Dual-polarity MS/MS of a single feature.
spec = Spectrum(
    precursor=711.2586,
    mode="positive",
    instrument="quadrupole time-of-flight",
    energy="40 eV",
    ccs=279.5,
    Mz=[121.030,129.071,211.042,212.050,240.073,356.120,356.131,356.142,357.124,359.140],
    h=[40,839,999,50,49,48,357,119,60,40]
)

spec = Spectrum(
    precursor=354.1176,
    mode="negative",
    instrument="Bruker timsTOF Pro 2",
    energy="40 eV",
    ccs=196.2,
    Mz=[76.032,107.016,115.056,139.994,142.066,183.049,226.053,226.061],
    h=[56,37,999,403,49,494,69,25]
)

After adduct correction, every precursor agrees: 355.1257 from 711.2586 as [2M+H]+; 355.1249 from 354.1176 as [M-H]-.
{"formula": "C20H21NO3S", "fragments": "from the [2M+H]+ precursor, 356.131 C20H22NO3S+; 211.042 C10H11O3S+; 129.071 C10H9+", "smiles": "CC(C)S(=O)(=O)c1ccc(C(=O)NC2C3Cc4ccccc4C32)cc1"}
